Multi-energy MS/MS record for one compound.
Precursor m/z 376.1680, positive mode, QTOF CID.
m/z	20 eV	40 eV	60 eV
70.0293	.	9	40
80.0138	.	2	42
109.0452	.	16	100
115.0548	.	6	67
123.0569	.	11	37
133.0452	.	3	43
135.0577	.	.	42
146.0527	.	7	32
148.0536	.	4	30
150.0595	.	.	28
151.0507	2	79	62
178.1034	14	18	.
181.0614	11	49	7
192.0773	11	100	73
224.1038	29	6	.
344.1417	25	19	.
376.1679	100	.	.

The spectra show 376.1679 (C19H23FN3O4+) as the strongest signal at low energy, with 109.0452 (C7H6F+) taking its place at high energy.
adduct: [M+H]+
fragments: 344.1417 C18H19FN3O3+, 178.1034 C11H13FN+, 151.0507 C7H7N2O2+, 146.0527 C10H7F+, 133.0452 C9H6F+, 115.0548 C9H7+, 109.0452 C7H6F+, 70.0293 C3H4NO+
formula: C19H22FN3O4
smiles: O(C)CCn1nc(C(=O)N2CCOC(c3cccc(F)c3)C2C)ccc1=O
name: rac-6-[(2R,3R)-2-(3-fluorophenyl)-3-methylmorpholine-4-carbonyl]-2-(2-methoxyethyl)-2,3-dihydropyridazin-3-one
